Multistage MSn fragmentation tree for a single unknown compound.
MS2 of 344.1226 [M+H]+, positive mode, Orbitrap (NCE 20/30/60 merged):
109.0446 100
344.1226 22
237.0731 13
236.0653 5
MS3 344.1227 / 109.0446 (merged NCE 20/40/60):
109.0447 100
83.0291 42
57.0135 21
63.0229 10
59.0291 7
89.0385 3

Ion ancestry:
C18H19FN3OS+, minus C11H13N3OS gives C7H6F+
Q: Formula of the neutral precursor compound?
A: C18H18FN3OS
Q: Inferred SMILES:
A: Cc1ccccc1OCc1nnc(SCc2ccc(F)cc2)n1C
Q: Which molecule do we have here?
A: 3-[(4-fluorobenzyl)sulfanyl]-4-methyl-5-[(2-methylphenoxy)methyl]-4H-1,2,4-triazole
